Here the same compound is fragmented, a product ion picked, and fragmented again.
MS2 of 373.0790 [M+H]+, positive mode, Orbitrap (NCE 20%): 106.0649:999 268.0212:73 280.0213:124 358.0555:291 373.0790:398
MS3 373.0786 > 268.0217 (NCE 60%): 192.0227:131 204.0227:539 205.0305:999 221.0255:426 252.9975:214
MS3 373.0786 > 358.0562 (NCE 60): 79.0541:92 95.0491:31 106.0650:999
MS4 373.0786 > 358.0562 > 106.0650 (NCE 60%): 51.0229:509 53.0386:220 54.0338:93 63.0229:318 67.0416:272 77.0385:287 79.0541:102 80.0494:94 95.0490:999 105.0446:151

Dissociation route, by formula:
C17H17N4O2S2+ -(C7H7N)-> C10H10N3O2S2+
C17H17N4O2S2+ -(CH3)-> C16H14N4O2S2+ -(C9H6N3O2S2)-> C7H8N+
What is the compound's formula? C17H16N4O2S2. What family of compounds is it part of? Organoheterocyclic compounds / Thienopyrroles. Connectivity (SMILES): Cn1c2cc([S+](C)[O-])sc2c2cnn(Cc3cccc(N)c3)c(=O)c21.
